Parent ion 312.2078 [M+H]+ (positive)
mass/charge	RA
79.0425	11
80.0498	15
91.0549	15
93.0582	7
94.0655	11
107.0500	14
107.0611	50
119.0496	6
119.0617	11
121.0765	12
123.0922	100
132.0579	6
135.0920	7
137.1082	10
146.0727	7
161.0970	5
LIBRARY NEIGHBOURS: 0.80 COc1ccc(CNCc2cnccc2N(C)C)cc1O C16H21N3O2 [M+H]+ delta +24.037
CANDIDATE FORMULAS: C16H26FN3O2 (-1.2 ppm), C19H25N3O (+2.4 ppm), C17H30NO2P (-2.9 ppm), C9H26FN9S (-3.4 ppm), C16H29N3OS (-8.4 ppm); 15 CHNOPSFCl formulas within 10 ppm
FORMULA: C19H25N3O
PRECURSOR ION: C19H26N3O+
SMILES: CN(C)c1ccncc1CNC1CC(C)(C)Oc2ccccc21
INSTRUMENT: Bruker timsTOF Pro 2
COLLISION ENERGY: 60 eV
CCS: 171.6
